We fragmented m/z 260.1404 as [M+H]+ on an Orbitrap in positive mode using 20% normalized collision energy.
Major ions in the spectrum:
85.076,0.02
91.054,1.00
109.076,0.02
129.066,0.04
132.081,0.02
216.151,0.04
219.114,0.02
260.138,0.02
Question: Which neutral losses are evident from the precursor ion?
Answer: CO2 (carbon dioxide) to 216.151
Question: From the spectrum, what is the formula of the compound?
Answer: C14H17N3O2
Question: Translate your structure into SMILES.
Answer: N#CCC1CN(C(=O)OCc2ccccc2)CCN1
